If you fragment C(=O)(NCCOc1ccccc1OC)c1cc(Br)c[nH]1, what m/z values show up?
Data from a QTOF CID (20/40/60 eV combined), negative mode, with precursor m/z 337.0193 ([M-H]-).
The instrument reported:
tall [over 30%]: 108.0221 / 123.0459 / 212.9670. medium [5 to 30%]: 78.9189 / 168.9407 / 182.9562. short [up to 5%]: 143.9452.
